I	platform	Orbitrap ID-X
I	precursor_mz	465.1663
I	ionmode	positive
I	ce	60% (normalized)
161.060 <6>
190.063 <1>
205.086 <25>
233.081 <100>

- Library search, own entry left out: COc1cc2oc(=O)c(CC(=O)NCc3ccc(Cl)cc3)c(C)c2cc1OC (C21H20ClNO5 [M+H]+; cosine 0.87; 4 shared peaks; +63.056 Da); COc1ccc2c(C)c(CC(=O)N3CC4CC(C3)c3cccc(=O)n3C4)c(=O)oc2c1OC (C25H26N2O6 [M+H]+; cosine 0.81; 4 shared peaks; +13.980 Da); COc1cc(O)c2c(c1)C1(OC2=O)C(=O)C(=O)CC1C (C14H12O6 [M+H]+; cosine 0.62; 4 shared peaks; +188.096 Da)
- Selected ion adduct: [M+H]+
- Molecular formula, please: C25H24N2O7
- In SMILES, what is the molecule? COc1cc2oc(=O)c(CC(=O)NC(Cc3c[nH]c4ccccc34)C(=O)O)c(C)c2cc1OC
